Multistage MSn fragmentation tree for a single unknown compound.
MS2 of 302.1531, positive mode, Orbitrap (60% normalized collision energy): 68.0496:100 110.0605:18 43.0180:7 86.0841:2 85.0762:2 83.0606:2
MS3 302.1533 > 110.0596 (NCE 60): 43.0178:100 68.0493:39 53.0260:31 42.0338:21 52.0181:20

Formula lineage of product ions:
C13H24N3O3S+ -(C7H16N2O2S)-> C6H8NO+
What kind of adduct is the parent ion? [M+H]+
Molecular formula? C13H23N3O3S
What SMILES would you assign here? Cc1noc(C)c1CN1CCN(S(=O)(=O)CCC)CC1
